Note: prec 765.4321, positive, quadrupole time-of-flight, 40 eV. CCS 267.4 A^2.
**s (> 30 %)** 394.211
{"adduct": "[2M+Na]+", "formula": "C21H29N3O3"}
